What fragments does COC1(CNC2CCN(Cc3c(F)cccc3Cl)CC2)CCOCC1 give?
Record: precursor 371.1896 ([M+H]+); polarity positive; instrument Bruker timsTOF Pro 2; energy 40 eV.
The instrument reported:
143.007 100 C7H5ClF+
198.049 21 C10H10ClFN+
226.080 59 C12H14ClFN+
Collision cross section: 181.2
